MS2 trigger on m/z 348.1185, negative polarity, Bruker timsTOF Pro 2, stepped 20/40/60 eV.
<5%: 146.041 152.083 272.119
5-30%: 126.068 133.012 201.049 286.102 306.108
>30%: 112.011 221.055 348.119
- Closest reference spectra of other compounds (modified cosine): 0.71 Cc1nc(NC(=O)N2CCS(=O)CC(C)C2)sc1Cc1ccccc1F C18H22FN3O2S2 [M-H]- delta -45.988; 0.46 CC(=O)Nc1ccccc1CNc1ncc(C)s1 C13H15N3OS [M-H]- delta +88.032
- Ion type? [M-H]-
- Formulas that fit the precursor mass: C17H20FN3O2S (-0.7 ppm), C9H24FN5O4S2 (+1.2 ppm), C14H18F3N3O4 (+2.4 ppm), C10H20F4N5O2P (-9.4 ppm), C15H24ClNO6 (-9.8 ppm); 76 CHNOPSFCl formulas within 10 ppm
- Molecular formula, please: C17H20FN3O2S
- Assign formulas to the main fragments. 221.055 C11H10FN2S-; 201.049 C11H9N2S-; 112.011 C4H4N2S-
- Please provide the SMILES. C(c1ccccc1F)c1sc(NC(=O)C(C)(C)NC(C)=O)nc1C
